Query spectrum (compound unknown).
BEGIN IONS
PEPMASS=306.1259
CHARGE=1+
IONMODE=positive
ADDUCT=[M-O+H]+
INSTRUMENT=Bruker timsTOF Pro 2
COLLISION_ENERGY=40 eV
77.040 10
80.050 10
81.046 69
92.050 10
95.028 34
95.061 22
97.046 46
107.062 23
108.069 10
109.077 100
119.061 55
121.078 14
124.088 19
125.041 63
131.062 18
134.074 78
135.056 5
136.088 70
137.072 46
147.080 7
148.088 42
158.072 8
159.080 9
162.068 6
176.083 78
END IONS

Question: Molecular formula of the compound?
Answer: C15H19N3O3S
Question: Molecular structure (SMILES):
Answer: COc1cc(C)c(S(=O)(=O)N2CCCc3n[nH]cc32)cc1C
